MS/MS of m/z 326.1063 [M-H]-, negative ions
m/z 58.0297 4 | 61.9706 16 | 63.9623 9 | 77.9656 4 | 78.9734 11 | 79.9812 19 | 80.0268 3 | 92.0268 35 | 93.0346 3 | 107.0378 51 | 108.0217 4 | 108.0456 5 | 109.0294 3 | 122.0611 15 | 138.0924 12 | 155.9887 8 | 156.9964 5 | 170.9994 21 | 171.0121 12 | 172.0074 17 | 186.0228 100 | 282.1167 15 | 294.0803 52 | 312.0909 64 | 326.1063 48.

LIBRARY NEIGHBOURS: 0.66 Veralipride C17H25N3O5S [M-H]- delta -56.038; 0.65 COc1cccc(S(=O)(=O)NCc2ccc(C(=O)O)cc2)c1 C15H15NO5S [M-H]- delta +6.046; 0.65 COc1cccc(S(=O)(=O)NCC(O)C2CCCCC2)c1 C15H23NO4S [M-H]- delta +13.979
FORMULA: C15H21NO5S
SMILES: COc1cccc(S(=O)(=O)N2CCC(CCC(=O)O)CC2)c1
INSTRUMENT: Orbitrap ID-X, MSn scans merged into one pseudo-MS2
COLLISION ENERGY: NCE 20/30/40/60 merged
